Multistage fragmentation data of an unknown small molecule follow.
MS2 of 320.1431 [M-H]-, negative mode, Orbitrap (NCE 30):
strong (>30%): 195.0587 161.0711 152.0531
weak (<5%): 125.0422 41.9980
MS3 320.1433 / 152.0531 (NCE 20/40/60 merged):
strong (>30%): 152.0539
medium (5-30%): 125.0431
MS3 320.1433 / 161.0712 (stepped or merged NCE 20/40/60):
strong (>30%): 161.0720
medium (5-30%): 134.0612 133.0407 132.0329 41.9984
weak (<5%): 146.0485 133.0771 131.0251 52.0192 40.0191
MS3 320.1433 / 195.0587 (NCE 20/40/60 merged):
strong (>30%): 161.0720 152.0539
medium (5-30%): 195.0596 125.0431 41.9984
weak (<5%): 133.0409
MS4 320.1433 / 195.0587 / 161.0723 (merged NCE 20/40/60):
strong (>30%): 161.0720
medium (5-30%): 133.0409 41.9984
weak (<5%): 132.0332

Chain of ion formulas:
C16H22N3O2S-, minus C8H12N2O2 gives C8H10NS-
C16H22N3O2S-, minus C7H11NO gives C9H11N2OS-, minus H2S gives C9H9N2O-
{"formula": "C16H23N3O2S", "smiles": "NC(=O)c1c(NC(=O)NC2CCCCC2)sc2c1CCCC2"}
